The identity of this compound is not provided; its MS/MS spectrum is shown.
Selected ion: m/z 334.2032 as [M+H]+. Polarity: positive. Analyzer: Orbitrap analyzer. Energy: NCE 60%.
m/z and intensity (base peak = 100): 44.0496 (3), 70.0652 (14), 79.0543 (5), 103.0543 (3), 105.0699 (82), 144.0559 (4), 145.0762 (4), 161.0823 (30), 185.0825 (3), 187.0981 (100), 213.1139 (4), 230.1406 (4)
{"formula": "C20H23N5", "smiles": "C1CNCCN1c1nc(NC(C)c2ccccc2)c2ccccc2n1"}
